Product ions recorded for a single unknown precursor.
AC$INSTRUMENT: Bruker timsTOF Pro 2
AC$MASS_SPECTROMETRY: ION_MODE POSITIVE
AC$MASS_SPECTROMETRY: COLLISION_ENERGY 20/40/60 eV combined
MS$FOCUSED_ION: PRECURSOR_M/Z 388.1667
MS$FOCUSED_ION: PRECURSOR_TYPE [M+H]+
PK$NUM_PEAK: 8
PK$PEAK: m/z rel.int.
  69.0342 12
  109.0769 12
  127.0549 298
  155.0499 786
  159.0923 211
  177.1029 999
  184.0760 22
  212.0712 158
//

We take [M+H]+, so the intact neutral weighs 388.1667 - 1.0073 = 387.1594 Da.
Mass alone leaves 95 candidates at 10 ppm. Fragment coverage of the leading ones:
C20H22FN3O4 0.0 ppm, 99%
C16H21N9OS +1.2 ppm, 93%
C23H21N3O3 +2.9 ppm, 99%
C13H19F2N9O3 +4.0 ppm, 93%
Candidate C23H21N3O3 preferred (+2.9 ppm, RDBE 15); candidates such as C20H22FN3O4 achieve the same coverage only with more heteroatom kinds.
Product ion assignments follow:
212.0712 C13H10NO2+, loss of C10H12N2O
177.1029 C10H13N2O+, loss of C13H9NO2
159.0923 C10H11N2+, loss of C13H11NO3
155.0499 C11H7O+, loss of C12H15N3O2
127.0549 C10H7+, loss of C13H15N3O3
Observed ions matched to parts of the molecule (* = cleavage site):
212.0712 *C(=O)CNC(=O)c1ccc2ccccc2c1
177.1029 *Nc1ccccc1N1CCCC1=O
155.0499 *C(=O)c1ccc2ccccc2c1
127.0549 *c1ccc2ccccc2c1
Spectrum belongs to 2-[(naphthalen-2-yl)formamido]-N-[2-(2-oxopyrrolidin-1-yl)phenyl]acetamide (C23H21N3O3); structure given as O=C(CNC(=O)c1ccc2ccccc2c1)Nc1ccccc1N1CCCC1=O.
